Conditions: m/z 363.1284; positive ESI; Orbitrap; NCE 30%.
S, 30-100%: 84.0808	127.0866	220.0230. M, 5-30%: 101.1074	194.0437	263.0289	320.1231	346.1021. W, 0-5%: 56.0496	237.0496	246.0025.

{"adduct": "[M+H]+", "neutral_mass": "362.1213", "precursor_ion": "C17H20FN4O2S+", "fragments": "263.0289 C12H8FN2O2S+; 220.0230 C11H7FNOS+; 127.0866 C6H11N2O+; 101.1074 C5H13N2+; 84.0808 C5H10N+", "diagnostic_ions": "84.0808 = tetrahydropyridinium (piperidine type)", "formula": "C17H19FN4O2S", "rdbe": "10", "class": "Thiophene carboxylic acids and derivatives", "groups": "amide, secondary amine, urea, benzene ring, piperidine, thiophene, aryl fluoride", "smiles": "NC(=O)Nc1cc(-c2cccc(F)c2)sc1C(=O)NC1CCCNC1"}
